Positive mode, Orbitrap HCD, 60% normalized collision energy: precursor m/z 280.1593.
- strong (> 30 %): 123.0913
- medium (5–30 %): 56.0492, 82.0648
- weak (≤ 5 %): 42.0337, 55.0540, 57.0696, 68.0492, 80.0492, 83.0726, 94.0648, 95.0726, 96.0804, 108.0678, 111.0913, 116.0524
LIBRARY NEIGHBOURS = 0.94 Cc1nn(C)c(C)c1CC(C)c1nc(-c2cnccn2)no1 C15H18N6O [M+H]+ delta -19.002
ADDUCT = [M+H]+
CANDIDATE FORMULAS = C14H27Cl2N (-0.1 ppm), C13H21N5S (+0.9 ppm), C11H23FN3O2P (+3.0 ppm); 6 CHNOPSFCl formulas within 5 ppm
FORMULA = C13H21N5S
FRAGMENTS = 123.0913 C7H11N2+
SMILES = Cc1nn(C)c(C)c1CNc1nc(C(C)(C)C)ns1
